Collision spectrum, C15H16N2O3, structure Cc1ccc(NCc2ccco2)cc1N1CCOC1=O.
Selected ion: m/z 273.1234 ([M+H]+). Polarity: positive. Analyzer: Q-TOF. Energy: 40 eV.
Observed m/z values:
over 30%: [81.035 [C5H5O+] / 146.085 [C9H10N2+]]
5 to 30%: [145.078 [C9H9N2+]]
up to 5%: [120.082 [C8H10N+] / 121.089 [C8H11N+] / 130.066 [C9H8N+] / 132.069 [C8H8N2+] / 149.109 [C9H13N2+]]
